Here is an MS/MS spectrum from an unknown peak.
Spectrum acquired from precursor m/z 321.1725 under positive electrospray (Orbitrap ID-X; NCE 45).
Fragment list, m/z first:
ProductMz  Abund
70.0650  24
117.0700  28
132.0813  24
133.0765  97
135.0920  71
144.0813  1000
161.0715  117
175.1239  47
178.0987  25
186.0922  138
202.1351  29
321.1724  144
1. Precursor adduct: [M+H]+
2. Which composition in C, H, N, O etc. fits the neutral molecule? C19H20N4O
3. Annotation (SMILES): O=C(NCCc1c[nH]c2ccccc12)c1ncnc2c1CCCC2
